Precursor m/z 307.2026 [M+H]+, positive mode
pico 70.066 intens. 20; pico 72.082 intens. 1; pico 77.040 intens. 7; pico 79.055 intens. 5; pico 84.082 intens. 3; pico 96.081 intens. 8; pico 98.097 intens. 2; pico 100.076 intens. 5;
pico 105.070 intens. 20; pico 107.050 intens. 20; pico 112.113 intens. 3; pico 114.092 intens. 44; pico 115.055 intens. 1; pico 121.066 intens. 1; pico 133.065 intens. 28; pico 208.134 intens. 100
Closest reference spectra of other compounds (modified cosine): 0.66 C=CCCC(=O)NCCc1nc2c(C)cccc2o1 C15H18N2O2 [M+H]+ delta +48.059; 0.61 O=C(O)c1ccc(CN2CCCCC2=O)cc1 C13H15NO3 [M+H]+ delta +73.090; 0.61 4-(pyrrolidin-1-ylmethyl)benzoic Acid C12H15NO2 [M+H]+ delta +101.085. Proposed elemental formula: C17H26N2O3. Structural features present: amide; alcohol; secondary amine; benzene ring; pyrrolidine. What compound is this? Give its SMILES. CC(C)(NCC(O)COc1ccccc1)C(=O)N1CCCC1. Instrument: Bruker timsTOF Pro 2. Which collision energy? 40 eV. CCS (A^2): 177.1.
